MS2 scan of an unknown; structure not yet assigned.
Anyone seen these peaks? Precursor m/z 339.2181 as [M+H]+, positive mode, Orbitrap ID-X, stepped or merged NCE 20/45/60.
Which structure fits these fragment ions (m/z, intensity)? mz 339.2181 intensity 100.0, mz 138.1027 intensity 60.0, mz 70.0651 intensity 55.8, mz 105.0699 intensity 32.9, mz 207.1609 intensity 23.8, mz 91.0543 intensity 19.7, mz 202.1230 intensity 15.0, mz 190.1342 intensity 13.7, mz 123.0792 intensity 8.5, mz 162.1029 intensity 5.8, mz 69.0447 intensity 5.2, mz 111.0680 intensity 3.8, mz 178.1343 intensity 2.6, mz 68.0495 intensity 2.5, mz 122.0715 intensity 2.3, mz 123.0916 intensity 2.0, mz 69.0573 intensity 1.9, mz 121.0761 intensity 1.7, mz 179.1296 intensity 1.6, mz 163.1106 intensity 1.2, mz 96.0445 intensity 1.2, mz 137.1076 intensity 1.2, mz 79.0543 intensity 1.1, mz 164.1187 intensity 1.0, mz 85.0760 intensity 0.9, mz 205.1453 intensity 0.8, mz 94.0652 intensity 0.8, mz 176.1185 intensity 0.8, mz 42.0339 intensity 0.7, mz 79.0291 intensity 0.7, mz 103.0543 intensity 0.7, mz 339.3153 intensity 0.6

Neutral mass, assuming [M+H]+: 339.2181 - 1.0073 = 338.2108 Da.
Q: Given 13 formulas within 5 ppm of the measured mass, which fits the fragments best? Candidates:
C20H26N4O +0.5 ppm, 100%
C10H24F2N10O +1.7 ppm, 74%
C17H27FN4O2 -2.9 ppm, 100%
C10H27FN10S -4.9 ppm, 67%
Parsimony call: C20H26N4O (+0.5 ppm, RDBE 10) beats C17H27FN4O2, which covers the fragments equally but needs more heteroatom kinds.
Breaking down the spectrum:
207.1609 C11H19N4+, loss of C9H8O
202.1230 C13H16NO+, loss of C7H11N3
190.1342 C11H16N3+, loss of C9H11NO
162.1029 C9H12N3+, loss of C11H15NO
138.1027 C7H12N3+, loss of C13H15NO
123.0792 C6H9N3+, loss of C14H18NO
105.0699 C8H9+, loss of C12H18N4O
91.0543 C7H7+, loss of C13H20N4O; benzyl/tropylium
70.0651 C4H8N+, loss of C16H19N3O; pyrrolinium (proline/pyrrolidine immonium)
Substructure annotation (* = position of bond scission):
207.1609 *N1CCC(Nc2ccnc(C(C)C)n2)C1
202.1230 *C1CCN(C(=O)CCc2ccccc2)C1
190.1342 *CCC(C*)Nc1ccnc(C(C)C)n1
138.1027 *Nc1ccnc(C(C)C)n1
These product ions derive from CC(C)c1nccc(NC2CCN(C(=O)CCc3ccccc3)C2)n1, molecular formula C20H26N4O.
Can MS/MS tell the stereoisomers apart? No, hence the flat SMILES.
